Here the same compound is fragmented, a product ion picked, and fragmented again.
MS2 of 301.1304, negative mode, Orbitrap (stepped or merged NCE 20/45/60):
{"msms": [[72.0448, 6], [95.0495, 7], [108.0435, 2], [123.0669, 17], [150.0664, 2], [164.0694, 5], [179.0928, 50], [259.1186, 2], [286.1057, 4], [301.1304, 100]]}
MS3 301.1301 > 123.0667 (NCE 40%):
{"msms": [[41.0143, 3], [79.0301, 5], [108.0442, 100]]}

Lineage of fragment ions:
C15H17N4O3- -(C10H10O3)-> C5H7N4-
Which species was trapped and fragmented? [M-H]-. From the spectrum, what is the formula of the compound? C15H18N4O3. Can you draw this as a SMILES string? Cc1cc(C(=O)Nc2nn(C)c3c2CC(C)C(=O)N3)c(C)o1.
